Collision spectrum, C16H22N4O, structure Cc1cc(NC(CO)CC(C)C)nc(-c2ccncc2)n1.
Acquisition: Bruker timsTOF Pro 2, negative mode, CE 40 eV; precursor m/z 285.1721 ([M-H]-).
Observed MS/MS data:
185.084 Th, 1.00 "C10H9N4-" | 170.073 Th, 0.08 "C10H8N3-" | 255.161 Th, 0.07 "C15H19N4-" | 78.035 Th, 0.05 "C5H4N-" | 103.030 Th, 0.04 | 172.089 Th, 0.02 "C10H10N3-"
CCS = 173.7
